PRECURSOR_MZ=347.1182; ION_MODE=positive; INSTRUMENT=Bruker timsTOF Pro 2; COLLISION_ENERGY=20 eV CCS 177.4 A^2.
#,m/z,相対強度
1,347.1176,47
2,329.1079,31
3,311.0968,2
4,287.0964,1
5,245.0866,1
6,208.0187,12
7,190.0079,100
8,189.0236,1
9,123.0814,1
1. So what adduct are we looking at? [M+H]+
2. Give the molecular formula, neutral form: C16H18N4O3S
3. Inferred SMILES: O=C(O)CCC1CCCCN1C(=O)c1csc(-c2ncccn2)n1
